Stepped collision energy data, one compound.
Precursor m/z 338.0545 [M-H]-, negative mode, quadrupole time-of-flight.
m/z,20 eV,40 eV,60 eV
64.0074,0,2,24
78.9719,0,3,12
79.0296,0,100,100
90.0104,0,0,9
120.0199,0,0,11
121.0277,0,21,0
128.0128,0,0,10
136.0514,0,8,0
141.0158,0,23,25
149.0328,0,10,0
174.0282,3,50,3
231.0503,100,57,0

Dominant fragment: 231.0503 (C8H6F3N4O-) at low energy, 79.0296 (C4H3N2-) at high energy.
Formula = C10H12F3N5O3S
Name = N-(2-{3-[1-methyl-3-(trifluoromethyl)-1H-pyrazol-4-yl]-1,2,4-oxadiazol-5-yl}ethyl)methanesulfonamide
Smiles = n1(C)cc(-c2noc(CCNS(C)(=O)=O)n2)c(C(F)(F)F)n1
